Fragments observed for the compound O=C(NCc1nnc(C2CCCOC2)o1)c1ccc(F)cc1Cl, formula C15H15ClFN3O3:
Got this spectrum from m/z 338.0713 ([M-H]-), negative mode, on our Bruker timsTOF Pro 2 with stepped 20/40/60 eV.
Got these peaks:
- high: 153.0669 [C7H9N2O2-] 208.0724 [C9H10N3O3-] 338.0717 [C15H14ClFN3O3-]
- mid: 174.0236 209.9999 311.0613 [C14H13ClFN2O3-]
- low: 128.0712
